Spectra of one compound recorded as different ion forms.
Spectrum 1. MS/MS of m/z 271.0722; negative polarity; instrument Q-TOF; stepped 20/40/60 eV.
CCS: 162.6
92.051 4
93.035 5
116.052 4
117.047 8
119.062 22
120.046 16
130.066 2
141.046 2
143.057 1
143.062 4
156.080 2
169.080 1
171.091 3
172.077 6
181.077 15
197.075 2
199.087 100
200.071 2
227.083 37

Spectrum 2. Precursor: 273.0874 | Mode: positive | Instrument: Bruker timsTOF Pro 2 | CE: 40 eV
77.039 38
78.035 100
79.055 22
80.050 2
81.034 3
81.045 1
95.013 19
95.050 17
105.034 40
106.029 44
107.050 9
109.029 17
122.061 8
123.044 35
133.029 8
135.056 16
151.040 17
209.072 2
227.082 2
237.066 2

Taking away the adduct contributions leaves 272.0795 from 271.0722 as [M-H]-, 272.0801 from 273.0874 as [M+H]+.
Q: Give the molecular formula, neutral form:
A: C14H12N2O4
Q: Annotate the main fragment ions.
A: from the [M+H]+ precursor, 123.044 C7H7O2+, 106.029 C6H4NO+, 105.034 C7H5O+, 78.035 C5H4N+, 77.039 C6H5+
Q: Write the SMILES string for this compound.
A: O=C(O)C1c2ccoc2CCN1C(=O)c1ccccn1
